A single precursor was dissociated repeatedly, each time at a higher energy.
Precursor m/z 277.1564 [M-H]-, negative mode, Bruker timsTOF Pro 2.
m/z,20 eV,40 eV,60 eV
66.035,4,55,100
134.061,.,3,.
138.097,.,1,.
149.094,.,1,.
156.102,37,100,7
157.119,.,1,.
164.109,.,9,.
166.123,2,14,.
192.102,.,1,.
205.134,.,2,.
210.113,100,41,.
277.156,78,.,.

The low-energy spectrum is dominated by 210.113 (C11H16NO3-), the high-energy spectrum by 66.035 (C4H4N-).
What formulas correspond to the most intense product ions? 210.113 C11H16NO3-, 166.123 C10H16NO-, 156.102 C8H14NO2-, 66.035 C4H4N-. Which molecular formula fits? C15H22N2O3. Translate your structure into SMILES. O=C(O)CCC1CCCN(C(=O)CCn2cccc2)C1. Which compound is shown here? 3-{1-[3-(1H-pyrrol-1-yl)propanoyl]piperidin-3-yl}propanoic acid.
